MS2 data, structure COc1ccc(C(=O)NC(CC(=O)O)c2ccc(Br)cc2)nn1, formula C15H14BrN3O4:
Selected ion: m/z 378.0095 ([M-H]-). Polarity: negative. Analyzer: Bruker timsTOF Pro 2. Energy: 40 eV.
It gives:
strong (>30%): 152.047 [C6H6N3O2-]
medium (5-30%): 77.014 [C4HN2-] 78.919 [Br-] 180.966 [C8H6Br-] 224.958
CCS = 187.6
